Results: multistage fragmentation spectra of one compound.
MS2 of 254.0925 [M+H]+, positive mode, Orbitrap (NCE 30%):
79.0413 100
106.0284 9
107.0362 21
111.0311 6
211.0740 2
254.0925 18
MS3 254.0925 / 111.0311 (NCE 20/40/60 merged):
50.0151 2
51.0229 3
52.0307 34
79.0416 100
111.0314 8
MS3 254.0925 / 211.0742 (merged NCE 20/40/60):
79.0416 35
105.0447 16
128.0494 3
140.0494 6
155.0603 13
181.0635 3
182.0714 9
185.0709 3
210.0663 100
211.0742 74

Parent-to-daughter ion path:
C14H12N3O2+, minus C2H3O gives C12H9N3O+
Formula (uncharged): C14H11N3O2
Propose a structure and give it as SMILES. COc1ccccc1-c1noc(-c2ccncc2)n1
Common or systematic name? 4-[3-(2-methoxyphenyl)-1,2,4-oxadiazol-5-yl]pyridine
